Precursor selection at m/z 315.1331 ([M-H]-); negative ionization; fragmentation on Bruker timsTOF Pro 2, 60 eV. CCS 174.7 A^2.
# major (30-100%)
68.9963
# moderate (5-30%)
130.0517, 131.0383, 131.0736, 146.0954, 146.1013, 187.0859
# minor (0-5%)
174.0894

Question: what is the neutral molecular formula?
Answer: C15H19F3N2O2
Question: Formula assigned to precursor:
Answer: C15H18F3N2O2-
Question: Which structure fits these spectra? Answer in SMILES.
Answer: CN(CC(O)C(F)(F)F)C(=O)c1cc(C2CC2)[nH]c1C1CC1
